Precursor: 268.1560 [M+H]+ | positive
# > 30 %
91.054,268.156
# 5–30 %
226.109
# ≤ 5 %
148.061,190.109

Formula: C15H17N5
Fragments: 226.109 C12H12N5+; 91.054 C7H7+
Neutral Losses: C3H6 (propene) to 226.109
Smiles: c1cccc(CNc2ncnc3c2ncn3C(C)C)c1
Instrument: Orbitrap ID-X
Collision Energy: 30% (normalized)
